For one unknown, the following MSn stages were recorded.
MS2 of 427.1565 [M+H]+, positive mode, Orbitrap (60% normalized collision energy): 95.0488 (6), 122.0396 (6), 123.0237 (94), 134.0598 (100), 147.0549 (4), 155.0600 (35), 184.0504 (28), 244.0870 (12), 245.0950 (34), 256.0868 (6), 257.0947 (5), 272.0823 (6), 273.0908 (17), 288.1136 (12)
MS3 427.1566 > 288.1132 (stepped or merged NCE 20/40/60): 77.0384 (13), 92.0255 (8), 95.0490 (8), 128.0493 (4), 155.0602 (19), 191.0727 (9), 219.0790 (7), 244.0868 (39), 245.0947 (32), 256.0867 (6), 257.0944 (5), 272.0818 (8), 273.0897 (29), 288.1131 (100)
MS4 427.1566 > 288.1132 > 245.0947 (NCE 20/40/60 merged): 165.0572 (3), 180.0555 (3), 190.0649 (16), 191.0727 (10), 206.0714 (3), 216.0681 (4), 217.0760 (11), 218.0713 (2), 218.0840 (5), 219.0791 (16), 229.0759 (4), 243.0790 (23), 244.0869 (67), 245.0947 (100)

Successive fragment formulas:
C25H20FN4O2+ -(C7H6FNO)-> C18H14N3O+ -(C2H3O)-> C16H11N3+
FORMULA	C25H19FN4O2
SMILES	COc1ccc(C2=NN(C(=O)c3ccccc3F)C(c3ccc4nccnc4c3)C2)cc1
